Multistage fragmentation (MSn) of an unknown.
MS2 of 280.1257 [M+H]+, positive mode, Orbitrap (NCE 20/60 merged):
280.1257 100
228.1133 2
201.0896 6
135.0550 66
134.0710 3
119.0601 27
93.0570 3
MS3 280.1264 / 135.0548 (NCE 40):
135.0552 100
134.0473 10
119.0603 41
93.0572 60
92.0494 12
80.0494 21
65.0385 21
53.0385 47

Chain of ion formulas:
C14H16F2N3O+, minus C7H9F2N gives C7H7N2O+
formula: C14H15F2N3O
smiles: Cc1cncc(-c2noc(C3(C(F)F)CCCC3)n2)c1
